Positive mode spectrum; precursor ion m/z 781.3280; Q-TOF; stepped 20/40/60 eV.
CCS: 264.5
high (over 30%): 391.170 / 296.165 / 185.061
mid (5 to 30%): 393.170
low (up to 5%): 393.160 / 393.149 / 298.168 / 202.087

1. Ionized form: [2M+H]+
2. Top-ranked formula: C20H26N2O4S
3. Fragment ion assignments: 296.165 C19H22NO2+, 185.061 C12H9O2+
4. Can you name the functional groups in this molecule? amide; methoxy; sulfonamide; benzene ring
5. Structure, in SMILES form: COc1cc2ccccc2cc1C(=O)NCC1(NS(C)(=O)=O)CCCCC1
